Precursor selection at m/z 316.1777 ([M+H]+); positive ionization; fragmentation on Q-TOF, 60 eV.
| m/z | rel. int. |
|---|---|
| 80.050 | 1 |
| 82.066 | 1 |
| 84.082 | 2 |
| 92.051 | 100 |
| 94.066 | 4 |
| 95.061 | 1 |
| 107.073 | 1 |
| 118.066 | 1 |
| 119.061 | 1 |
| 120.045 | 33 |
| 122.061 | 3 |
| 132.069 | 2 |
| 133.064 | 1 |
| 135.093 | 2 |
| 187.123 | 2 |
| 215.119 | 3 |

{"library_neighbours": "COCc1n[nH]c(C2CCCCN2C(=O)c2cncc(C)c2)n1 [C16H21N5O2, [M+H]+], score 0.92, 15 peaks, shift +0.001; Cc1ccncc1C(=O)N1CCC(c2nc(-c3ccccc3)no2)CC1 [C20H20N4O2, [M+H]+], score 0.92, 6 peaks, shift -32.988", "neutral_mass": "315.1695", "candidate_formulas": "C16H21N5O2 (+2.9 ppm), C11H21F4N5O (+7.0 ppm), C11H19F2N9 (-8.6 ppm); 24 CHNOPSFCl formulas within 10 ppm", "formula": "C16H21N5O2", "fragments": "122.061 C7H8NO+, 120.045 C7H6NO+, 94.066 C6H8N+, 92.051 C6H6N+", "smiles": "c1cc(C(=O)N2CCCCC2c2nc(COC)n[nH]2)cnc1C"}
